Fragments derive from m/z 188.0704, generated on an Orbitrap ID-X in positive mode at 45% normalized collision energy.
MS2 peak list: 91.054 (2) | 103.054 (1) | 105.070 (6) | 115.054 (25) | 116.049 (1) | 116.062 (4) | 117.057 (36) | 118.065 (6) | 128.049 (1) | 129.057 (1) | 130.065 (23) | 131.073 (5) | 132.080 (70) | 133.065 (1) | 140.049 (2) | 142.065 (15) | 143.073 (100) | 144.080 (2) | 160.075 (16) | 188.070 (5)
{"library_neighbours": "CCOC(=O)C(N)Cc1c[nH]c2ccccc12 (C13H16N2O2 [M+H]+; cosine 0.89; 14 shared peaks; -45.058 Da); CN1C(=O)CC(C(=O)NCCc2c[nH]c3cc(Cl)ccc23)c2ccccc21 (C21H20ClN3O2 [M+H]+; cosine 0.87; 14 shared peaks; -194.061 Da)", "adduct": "[M+H-H2O]+", "candidate_formulas": "C9H13F2NS (+0.1 ppm), C11H11NO3 (-1.0 ppm), C6H12ClN5O (+3.2 ppm), C5H12N5O2P (+4.0 ppm)", "formula": "C11H11NO3", "fragments": "143.073 C10H9N+; 132.080 C9H10N+; 117.057 C8H7N+", "groups": "carboxylic acid; alcohol; benzene ring; indole", "smiles": "O=C(O)Cn1cc(CO)c2ccccc21"}
